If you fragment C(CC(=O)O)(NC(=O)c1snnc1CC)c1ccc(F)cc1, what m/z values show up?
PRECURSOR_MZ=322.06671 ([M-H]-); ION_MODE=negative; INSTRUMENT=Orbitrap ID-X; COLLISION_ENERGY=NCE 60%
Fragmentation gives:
strong (>30%): 41.99834 [CNO-] 85.01179
medium (5-30%): 69.98820
weak (<5%): 68.05051
